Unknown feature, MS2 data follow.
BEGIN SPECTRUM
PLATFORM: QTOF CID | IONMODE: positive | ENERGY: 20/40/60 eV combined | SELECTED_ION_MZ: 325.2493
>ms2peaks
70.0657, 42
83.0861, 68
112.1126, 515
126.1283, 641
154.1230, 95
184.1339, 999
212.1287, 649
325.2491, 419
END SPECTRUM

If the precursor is [M+H]+, then M = 325.2493 - 1.0073 = 324.2420 Da.
We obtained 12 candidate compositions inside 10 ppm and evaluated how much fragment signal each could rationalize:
C11H32N8OS +0.1 ppm, 97%
C18H32N2O3 +2.3 ppm, 100%
C16H34F2N2S +2.9 ppm, 64%
C12H33N6O2P +5.4 ppm, 64%
The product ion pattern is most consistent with C18H32N2O3 (mass error +2.3 ppm, RDBE 4).
Going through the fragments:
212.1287 C11H18NO3+, loss of C7H15N
184.1339 C10H18NO2+, loss of C8H15NO
154.1230 C9H16NO+, loss of C9H17NO2
126.1283 C8H16N+, loss of C10H17NO3
112.1126 C7H14N+, loss of C11H19NO3
83.0861 C6H11+, loss of C12H22N2O3
70.0657 C4H8N+, loss of C14H25NO3
Solution: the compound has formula C18H32N2O3 and SMILES CC1CC(C)CN(C(=O)COCC(=O)N2CC(C)CC(C)C2)C1.
Stereo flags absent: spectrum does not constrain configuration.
